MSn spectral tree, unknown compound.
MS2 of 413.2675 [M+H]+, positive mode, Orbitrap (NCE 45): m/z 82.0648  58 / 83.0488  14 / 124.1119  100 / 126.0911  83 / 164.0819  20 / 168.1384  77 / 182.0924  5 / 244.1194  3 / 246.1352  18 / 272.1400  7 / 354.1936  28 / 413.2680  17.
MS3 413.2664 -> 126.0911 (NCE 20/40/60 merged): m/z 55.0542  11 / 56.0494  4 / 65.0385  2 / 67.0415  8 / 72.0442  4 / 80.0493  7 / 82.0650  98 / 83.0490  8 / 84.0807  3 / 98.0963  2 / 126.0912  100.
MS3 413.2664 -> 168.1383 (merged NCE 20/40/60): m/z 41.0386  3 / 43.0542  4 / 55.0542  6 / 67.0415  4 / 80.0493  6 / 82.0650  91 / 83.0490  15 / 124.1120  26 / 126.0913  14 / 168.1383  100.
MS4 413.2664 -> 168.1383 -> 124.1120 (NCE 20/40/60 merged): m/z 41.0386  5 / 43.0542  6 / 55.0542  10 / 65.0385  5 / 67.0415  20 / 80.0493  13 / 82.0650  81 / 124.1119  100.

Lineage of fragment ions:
C22H33N6O2+ -(C15H21N5O)-> C7H12NO+
C22H33N6O2+ -(C12H15N5O)-> C10H18NO+ -(C2H4O)-> C8H14N+
Formula	C22H32N6O2
Smiles	CC(C)N1CCC(CC(=O)N2CCc3c(c(-c4nc(C5CC5)no4)nn3C)C2)CC1
